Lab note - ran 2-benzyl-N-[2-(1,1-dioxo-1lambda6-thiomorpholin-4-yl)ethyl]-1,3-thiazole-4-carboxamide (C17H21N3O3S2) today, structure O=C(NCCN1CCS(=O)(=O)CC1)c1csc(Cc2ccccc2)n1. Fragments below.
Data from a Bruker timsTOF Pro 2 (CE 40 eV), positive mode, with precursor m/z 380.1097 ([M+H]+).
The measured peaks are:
msms <- data.frame(MZ = c(91.0547, 123.0022, 162.0592, 201.0488, 202.0328, 220.0437, 245.0754),
  int = c(2, 3, 5, 40, 38, 7, 100))
